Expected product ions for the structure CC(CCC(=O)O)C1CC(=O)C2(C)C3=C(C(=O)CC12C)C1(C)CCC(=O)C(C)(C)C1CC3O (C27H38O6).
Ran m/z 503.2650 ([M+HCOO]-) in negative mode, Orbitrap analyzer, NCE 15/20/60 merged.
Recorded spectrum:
5 to 30%: 59.0132 [C2H3O2-], 97.0652 [C6H9O-], 111.0444 [C6H7O2-], 209.1172 [C12H17O3-], 247.1329 [C15H19O3-], 287.1643 [C18H23O3-]
over 30%: 149.0599 [C9H9O2-], 457.2592 [C27H37O6-]
